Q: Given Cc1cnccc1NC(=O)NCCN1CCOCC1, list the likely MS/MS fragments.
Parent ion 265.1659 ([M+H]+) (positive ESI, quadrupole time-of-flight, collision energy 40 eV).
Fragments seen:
tall, over 30%: 114.0918 [C6H12NO+], 135.0557 [C7H7N2O+], 178.0980 [C9H12N3O+]
medium, 5 to 30%: 92.0501 [C6H6N+]
short, up to 5%: 109.0765 [C6H9N2+], 131.1183 [C6H15N2O+], 157.0979 [C7H13N2O2+]
Ion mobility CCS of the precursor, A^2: 165.3
